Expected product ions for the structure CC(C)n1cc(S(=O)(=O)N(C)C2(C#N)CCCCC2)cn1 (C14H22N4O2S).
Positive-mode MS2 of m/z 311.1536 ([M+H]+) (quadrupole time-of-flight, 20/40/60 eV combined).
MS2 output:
81.071	3
83.025	2
110.097	7
111.105	2
112.113	50
130.992	41
162.034	2
173.039	17
174.037	3
242.097	82
269.109	5
284.144	100
311.155	40
CCS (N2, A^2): 172.8
